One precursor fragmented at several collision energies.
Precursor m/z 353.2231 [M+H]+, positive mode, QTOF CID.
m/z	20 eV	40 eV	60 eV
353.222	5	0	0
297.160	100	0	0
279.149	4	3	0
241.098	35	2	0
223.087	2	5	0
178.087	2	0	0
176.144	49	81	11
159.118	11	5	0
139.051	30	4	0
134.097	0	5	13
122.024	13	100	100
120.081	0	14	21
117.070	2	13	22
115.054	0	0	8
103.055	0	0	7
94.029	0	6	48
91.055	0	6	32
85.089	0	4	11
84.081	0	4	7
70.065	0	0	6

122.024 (C6H4NO2+) becomes the base peak at high energy, while 297.160 (C18H21N2O2+) holds that role at low energy.
Q: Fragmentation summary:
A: 297.160 C18H21N2O2+, 241.098 C14H13N2O2+, 176.144 C12H18N+, 159.118 C12H15+, 139.051 C6H7N2O2+, 134.097 C9H12N+, 122.024 C6H4NO2+, 120.081 C8H10N+
Q: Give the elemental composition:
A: C22H28N2O2
Q: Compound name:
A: N-(1-benzyl-2,2-dimethylcyclopropyl)-1-tert-butyl-2-oxo-1,2-dihydropyridine-3-carboxamide
Q: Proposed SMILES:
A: CC(C)(C)n1cccc(C(=O)NC2(Cc3ccccc3)CC2(C)C)c1=O
